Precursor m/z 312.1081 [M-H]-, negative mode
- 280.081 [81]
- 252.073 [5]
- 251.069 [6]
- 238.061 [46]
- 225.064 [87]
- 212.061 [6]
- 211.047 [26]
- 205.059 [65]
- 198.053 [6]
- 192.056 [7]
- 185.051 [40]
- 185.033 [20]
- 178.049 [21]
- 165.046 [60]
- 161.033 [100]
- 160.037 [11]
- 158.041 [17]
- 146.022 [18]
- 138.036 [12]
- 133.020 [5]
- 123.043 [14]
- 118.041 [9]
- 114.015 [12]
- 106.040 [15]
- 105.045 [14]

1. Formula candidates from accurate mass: C13H14F3N5O (+1.1 ppm), C12H19ClF3N3O (-4.8 ppm), C9H21FN5O2PS (+5.2 ppm), C13H20ClN5S (+8.2 ppm), C12H22Cl2FN3O (+9.5 ppm); 38 CHNOPSFCl formulas within 10 ppm
2. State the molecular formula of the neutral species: C13H14F3N5O
3. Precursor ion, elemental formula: C13H13F3N5O-
4. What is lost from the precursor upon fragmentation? CH4O (methanol) to 280.081
5. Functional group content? methoxy; pyridine; pyrrolidine; trifluoromethyl
6. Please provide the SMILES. COC1CN(c2ccc(C(F)(F)F)cn2)CC1c1c[nH]nn1
7. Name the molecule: 2-[(3S,4S)-3-methoxy-4-(1H-1,2,3-triazol-4-yl)pyrrolidin-1-yl]-5-(trifluoromethyl)pyridine
8. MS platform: Bruker timsTOF Pro 2
9. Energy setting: 40 eV
10. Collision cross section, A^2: 180.8
